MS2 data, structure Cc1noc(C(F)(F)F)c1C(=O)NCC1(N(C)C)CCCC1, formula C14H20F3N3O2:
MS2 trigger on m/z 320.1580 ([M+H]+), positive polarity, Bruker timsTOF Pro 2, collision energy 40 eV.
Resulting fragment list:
77.0396	3
79.0556	15
81.0711	48
128.0151	76
175.0319	11
178.0118	100
195.0385	16
207.0385	5
275.1014	4
